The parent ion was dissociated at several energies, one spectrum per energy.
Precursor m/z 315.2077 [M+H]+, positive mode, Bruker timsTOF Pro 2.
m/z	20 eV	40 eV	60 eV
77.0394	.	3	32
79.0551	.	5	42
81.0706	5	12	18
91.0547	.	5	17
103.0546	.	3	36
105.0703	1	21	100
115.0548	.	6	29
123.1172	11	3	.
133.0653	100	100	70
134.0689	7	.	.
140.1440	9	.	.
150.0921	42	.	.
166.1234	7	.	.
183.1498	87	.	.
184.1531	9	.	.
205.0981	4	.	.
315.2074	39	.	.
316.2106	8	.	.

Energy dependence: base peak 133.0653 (C9H9O+) at low CE -> 105.0703 (C8H9+) at high CE.
Question: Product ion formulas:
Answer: 183.1498 C10H19N2O+, 150.0921 C9H12NO+, 133.0653 C9H9O+, 123.1172 C9H15+, 115.0548 C9H7+, 105.0703 C8H9+, 103.0546 C8H7+, 91.0547 C7H7+
Question: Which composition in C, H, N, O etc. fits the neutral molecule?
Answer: C19H26N2O2
Question: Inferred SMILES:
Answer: O=C(NCCC1=CCCCCC1)NC1c2ccccc2CC1O
